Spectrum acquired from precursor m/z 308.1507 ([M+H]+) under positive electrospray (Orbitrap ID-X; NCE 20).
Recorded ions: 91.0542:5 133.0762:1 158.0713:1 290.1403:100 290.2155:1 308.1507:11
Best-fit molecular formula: C17H17N5O. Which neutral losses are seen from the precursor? H2O (water) to 290.1403. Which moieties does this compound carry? alcohol; benzene ring. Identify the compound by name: Ogerin. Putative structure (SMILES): Nc1nc(NCc2ccccc2)nc(-c2ccccc2CO)n1.
